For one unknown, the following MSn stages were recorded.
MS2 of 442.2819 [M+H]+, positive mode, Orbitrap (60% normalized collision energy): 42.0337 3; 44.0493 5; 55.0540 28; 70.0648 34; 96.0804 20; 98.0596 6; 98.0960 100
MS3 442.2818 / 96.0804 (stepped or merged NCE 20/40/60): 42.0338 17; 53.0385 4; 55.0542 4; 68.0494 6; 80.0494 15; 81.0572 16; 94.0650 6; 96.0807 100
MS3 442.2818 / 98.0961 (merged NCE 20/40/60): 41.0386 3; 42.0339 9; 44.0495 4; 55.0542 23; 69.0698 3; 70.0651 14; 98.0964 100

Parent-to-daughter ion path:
C24H36N5O3+, minus C18H26N4O3 gives C6H10N+
C24H36N5O3+, minus C18H24N4O3 gives C6H12N+
formula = C24H35N5O3
smiles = CC(C)CN(C(=O)C1CN(Cc2nc3ccccc3c(=O)[nH]2)CCO1)C1CCN(C)CC1
